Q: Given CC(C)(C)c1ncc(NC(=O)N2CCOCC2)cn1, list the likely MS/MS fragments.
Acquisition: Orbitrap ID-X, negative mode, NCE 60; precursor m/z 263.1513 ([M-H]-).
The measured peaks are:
150.103 (999, C8H12N3-), 56.050 (123, C3H6N-), 41.998 (118, CNO-), 109.028 (108)
